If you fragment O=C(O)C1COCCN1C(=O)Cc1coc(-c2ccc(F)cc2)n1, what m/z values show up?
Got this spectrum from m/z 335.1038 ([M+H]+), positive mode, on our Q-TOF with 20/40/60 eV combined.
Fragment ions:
121.0454	100
86.0601	64	C4H8NO+
335.1044	54	C16H16FN2O5+
289.0990	42	C15H14FN2O3+
176.0513	22	C10H7FNO+
132.0662	22	C5H10NO3+
101.0389	20
148.0562	20	C9H7FN+
CCS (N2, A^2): 175.1
